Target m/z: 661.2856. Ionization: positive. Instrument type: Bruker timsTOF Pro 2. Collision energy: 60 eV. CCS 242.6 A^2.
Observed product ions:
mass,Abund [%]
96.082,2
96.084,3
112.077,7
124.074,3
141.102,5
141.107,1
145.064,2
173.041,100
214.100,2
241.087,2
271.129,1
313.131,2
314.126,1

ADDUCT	[2M+H]+
FORMULA	C18H19FN2O3
FRAGMENTS	141.102 C7H13N2O+; 112.077 C6H10NO+
SMILES	NC(=O)CC1(O)CCCN(C(=O)c2ccc(F)c3ccccc23)C1
